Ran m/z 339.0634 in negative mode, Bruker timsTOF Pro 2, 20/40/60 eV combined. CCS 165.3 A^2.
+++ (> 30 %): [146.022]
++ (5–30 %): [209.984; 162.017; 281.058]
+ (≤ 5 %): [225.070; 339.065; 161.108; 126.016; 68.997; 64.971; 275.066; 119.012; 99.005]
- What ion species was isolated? [M-H]-
- MONOISOTOPIC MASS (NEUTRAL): 340.0705
- Composition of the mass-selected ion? C12H14F3N2O4S-
- Annotate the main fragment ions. 281.058 C10H12F3N2O2S-; 209.984 C6H3F3NO2S-; 146.022 C6H3F3N-
- m/z 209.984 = C6H3F3NO2S-
- Identify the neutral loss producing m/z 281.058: C2H2O2
- Assigned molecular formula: C12H15F3N2O4S
- Ring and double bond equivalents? 5
- Notes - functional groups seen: carboxylic acid; sulfonamide; pyridine; trifluoromethyl
- 2D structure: FC(F)(F)c1ccncc1S(=O)(=O)N(CC(=O)O)C(C)CC
